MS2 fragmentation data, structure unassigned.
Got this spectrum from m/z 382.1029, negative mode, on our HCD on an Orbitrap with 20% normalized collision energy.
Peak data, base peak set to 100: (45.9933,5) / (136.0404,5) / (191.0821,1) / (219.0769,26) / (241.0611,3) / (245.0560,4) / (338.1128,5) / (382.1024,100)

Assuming [M-H]-, subtracting the adduct gives 382.1029 + 1.0073 = 383.1102 Da for the neutral.
Mass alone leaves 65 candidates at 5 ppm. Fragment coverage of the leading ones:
C12H14FN9O5 0.0 ppm, 100%
C13H18N7O5P -1.4 ppm, 100%
C14H18ClN7O4 -1.8 ppm, 100%
C19H17N3O6 -4.1 ppm, 100%
Candidate C19H17N3O6 preferred (-4.1 ppm, RDBE 13); candidates such as C12H14FN9O5 achieve the same coverage only with more heteroatom kinds.
Fragment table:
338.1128 C18H16N3O4-, loss of carbon dioxide (CO2)
245.0560 C12H9N2O4-, loss of C7H7NO2
241.0611 C13H9N2O3-, loss of C6H7NO3
219.0769 C11H11N2O3-, loss of C8H5NO3
136.0404 C7H6NO2-, loss of C12H10N2O4
45.9933 NO2-, loss of C19H16N2O4
Substructures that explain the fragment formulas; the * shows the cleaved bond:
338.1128 *c1ccccc1NC(=O)C1CCCN1C(=O)c1ccc([N+](=O)[O-])cc1
245.0560 *C(=O)C1CCCN1C(=O)c1ccc([N+](=O)[O-])cc1
241.0611 *C(=O)c1ccccc1NC(=O)C1CCCN1C(*)=O
219.0769 *C1CCCN1C(=O)c1ccc([N+](=O)[O-])cc1
We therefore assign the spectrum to c1ccc(C(=O)O)c(NC(=O)C2CCCN2C(=O)c2ccc([N+](=O)[O-])cc2)c1, a compound of formula C19H17N3O6.
